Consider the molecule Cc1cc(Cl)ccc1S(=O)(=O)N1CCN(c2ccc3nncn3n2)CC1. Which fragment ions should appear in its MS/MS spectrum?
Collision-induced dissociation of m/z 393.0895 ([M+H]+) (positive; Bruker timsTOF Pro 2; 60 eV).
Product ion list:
Intense (above 30% of base peak)	203.104 [C9H11N6+] 176.093 [C8H10N5+] 162.078 [C7H8N5+] 148.062 [C6H6N5+] 121.076 121.051 [C5H5N4+]
Moderate (5-30%)	175.074 174.078 [C8H8N5+] 149.073 147.068 135.073 134.066 122.074 120.069 120.056 107.061
Ion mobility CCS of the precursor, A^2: 188.7
